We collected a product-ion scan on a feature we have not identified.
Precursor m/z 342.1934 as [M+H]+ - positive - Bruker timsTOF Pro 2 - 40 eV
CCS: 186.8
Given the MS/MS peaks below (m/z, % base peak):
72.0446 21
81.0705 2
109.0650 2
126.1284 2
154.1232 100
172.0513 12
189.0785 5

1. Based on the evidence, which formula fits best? C18H23N5O2
2. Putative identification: N-[3-(dimethylcarbamoyl)cyclohexyl]-1-phenyl-1H-1,2,4-triazole-3-carboxamide
3. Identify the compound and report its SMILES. CN(C)C(=O)C1CCCC(NC(=O)c2ncn(-c3ccccc3)n2)C1
